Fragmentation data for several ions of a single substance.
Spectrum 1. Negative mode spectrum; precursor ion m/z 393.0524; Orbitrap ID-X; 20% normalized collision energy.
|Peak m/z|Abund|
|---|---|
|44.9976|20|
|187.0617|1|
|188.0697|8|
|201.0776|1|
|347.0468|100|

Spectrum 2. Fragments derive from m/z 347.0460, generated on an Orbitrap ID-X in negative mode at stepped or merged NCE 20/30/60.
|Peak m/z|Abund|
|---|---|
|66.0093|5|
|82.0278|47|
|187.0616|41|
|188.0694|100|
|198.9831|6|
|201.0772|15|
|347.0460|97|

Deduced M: 348.0542 from 393.0524 as [M+HCOO]-; 348.0533 from 347.0460 as [M-H]-.
- Which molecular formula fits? C16H14Cl2N4O
- Peak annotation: from the [M+HCOO]- precursor, 347.0468 C16H13Cl2N4O-; 188.0697 C9H8N4O-
- SMILES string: c1ccc(OCc2c(Cl)cccc2Cl)cc1CNc1ncn[nH]1
